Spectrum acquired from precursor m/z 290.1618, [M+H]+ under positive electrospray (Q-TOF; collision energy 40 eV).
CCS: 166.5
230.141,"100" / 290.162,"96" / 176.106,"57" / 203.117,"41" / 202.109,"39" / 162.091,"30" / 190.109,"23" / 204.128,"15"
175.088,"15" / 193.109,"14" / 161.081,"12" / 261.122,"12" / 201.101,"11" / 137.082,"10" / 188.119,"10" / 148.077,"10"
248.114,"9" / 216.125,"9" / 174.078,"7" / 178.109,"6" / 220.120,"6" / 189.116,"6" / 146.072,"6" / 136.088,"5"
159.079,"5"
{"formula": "C14H19N5O2", "smiles": "CCCc1cc(N2CCCC2C(=O)OC)n2ncnc2n1"}
